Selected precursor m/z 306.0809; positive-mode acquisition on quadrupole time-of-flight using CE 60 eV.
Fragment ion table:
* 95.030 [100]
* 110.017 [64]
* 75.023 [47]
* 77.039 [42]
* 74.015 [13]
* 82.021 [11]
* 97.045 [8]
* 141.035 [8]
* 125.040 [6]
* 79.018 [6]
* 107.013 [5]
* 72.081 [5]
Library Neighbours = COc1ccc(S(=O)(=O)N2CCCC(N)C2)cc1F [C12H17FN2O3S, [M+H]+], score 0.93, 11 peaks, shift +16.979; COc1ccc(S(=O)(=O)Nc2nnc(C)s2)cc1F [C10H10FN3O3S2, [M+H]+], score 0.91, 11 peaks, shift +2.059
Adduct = [M+H]+
Candidate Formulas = C12H16FNO5S (+1.0 ppm), C11H15NO9 (-3.5 ppm), C7H17ClFN5O3S (+3.8 ppm), C10H13F2N5O2S (-7.1 ppm); 52 CHNOPSFCl formulas within 10 ppm
Formula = C12H16FNO5S
Fragments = 110.017 C6H3FO+; 95.030 C6H4F+; 77.039 C6H5+; 75.023 C6H3+; 74.015 C6H2+
Diagnostic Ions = 77.039 = phenyl
Smiles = CCCN(CC(=O)O)S(=O)(=O)c1ccc(OC)c(F)c1
